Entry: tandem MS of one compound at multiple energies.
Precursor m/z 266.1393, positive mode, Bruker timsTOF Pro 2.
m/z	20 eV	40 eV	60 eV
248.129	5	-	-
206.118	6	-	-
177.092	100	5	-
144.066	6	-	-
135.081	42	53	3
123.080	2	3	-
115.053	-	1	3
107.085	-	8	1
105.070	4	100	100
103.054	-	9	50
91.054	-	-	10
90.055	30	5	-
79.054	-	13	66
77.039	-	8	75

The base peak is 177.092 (C11H13O2+) when the collision energy is low and 105.070 (C8H9+) when it is high.
adduct	[M+H]+
fragments	177.092 C11H13O2+, 135.081 C9H11O+, 105.070 C8H9+, 103.054 C8H7+, 91.054 C7H7+, 90.055 C3H8NO2+, 79.054 C6H7+, 77.039 C6H5+
formula	C14H19NO4
smiles	COC(=O)CNC(=O)CCOc1ccc(C)cc1C
name	methyl 2-[3-(2,4-dimethylphenoxy)propanamido]acetate
